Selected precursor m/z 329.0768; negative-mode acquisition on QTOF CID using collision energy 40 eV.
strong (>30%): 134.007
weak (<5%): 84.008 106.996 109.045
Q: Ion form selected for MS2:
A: [M-H]-
Q: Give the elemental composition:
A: C17H15FN2O2S
Q: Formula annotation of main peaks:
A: 134.007 C7H4NS-
Q: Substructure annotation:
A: amide, alcohol, benzene ring, aryl fluoride
Q: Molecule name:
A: N-[1-(4-fluorophenyl)-3-hydroxypropan-2-yl]-2,1-benzothiazole-3-carboxamide
Q: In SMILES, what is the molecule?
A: C(CO)(Cc1ccc(F)cc1)NC(=O)c1snc2ccccc12
